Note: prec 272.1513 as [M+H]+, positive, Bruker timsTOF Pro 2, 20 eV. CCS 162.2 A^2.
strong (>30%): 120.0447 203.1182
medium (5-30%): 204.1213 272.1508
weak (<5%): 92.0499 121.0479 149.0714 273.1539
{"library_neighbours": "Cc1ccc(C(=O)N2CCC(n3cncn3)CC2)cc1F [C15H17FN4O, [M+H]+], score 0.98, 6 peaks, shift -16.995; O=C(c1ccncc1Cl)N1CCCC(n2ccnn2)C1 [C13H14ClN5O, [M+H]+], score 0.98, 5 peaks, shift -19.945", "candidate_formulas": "C14H17N5O (+2.6 ppm), C12H22N3O2P (-3.5 ppm), C13H21NO5 (+7.6 ppm), C11H21N5OS (-9.8 ppm); 14 CHNOPSFCl formulas within 10 ppm", "formula": "C14H17N5O", "fragments": "203.1182 C12H15N2O+, 120.0447 C7H6NO+, 92.0499 C6H6N+", "rdbe": "9", "smiles": "Cc1cncc(C(=O)N2CCCC(n3ccnn3)C2)c1"}
